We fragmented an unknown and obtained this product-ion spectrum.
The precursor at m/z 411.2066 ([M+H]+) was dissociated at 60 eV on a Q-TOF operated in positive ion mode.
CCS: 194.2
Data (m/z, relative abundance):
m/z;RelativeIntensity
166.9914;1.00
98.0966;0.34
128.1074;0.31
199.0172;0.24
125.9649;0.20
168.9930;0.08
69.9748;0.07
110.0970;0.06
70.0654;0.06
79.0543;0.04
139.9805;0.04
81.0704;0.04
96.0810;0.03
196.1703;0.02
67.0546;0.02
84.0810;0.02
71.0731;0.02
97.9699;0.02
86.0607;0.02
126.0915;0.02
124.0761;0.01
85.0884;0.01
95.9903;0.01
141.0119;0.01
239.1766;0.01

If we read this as [M+H]+, the neutral should be 411.2066 - 1.0073 = 410.1993 Da.
Candidate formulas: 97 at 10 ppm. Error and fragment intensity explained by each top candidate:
C19H30N4O4S +1.3 ppm, 97%
C18H32ClFN2O5 +2.3 ppm, 94%
C17H32FN2O6P +2.7 ppm, 92%
Chosen: C19H30N4O4S. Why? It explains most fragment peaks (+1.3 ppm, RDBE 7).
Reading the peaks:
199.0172 C7H7N2O3S+, loss of C12H24N2O
166.9914 C6H3N2O2S+, loss of C13H28N2O2
128.1074 C7H14NO+, loss of C12H17N3O3S
110.0970 C7H12N+, loss of C12H19N3O4S
98.0966 C6H12N+, loss of C13H19N3O4S
Here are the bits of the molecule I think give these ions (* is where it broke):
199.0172 *C(=O)Nc1snc(C)c1C(=O)OC
166.9914 *C(=O)Nc1snc(C)c1C(*)=O
128.1074 *CN1CC(C)OC(C)C1
98.0966 *CC1CCN(*)CC1
The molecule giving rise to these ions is COC(=O)c1c(C)nsc1NC(=O)N1CCC(CN2CC(C)OC(C)C2)CC1 (C19H30N4O4S).
